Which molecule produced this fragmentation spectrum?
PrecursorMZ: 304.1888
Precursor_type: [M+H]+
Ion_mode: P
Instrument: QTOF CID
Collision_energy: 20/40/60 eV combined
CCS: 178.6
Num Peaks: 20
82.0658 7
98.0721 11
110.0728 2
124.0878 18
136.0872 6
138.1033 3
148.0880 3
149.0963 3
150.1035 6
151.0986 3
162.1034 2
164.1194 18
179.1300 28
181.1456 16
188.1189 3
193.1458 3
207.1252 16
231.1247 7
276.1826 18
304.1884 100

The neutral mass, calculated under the [M+H]+ assumption, is 304.1888 - 1.0073 = 303.1815 Da.
The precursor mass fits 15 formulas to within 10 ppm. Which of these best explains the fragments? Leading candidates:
C11H22FN7O2 -1.2 ppm, 97%
C16H24F3NO +1.7 ppm, 88%
C14H21N7O +2.5 ppm, 100%
C18H25NO3 -6.3 ppm, 89%
Equal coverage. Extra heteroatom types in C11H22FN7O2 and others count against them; C14H21N7O stands (+2.5 ppm, RDBE 8).
MS2 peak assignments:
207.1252 C10H15N4O+, loss of C4H7N3
181.1456 C9H17N4+, loss of C5H5N3O
179.1300 C9H15N4+, loss of C5H7N3O
164.1194 C9H14N3+, loss of C5H8N4O
150.1035 C8H12N3+, loss of C6H10N4O
136.0872 C7H10N3+, loss of C7H12N4O
124.0878 C6H10N3+, loss of C8H12N4O
98.0721 C4H8N3+, loss of C10H14N4O
82.0658 C5H8N+, loss of C9H14N6O
Verdict: CCc1nc(C2CCN(C(=O)c3cnnn3CC)CC2)n[nH]1 (formula C14H21N7O).
